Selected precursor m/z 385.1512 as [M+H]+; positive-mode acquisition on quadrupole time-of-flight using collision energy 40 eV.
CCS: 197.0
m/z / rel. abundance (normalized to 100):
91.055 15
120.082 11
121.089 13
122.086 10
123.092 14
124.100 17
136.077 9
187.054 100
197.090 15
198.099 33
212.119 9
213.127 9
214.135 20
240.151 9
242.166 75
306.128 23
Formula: C17H22F2N4O2S
Smiles: CCn1nc(C)c(S(=O)(=O)Nc2ccc3c(c2)CN(CC(F)F)C3)c1C
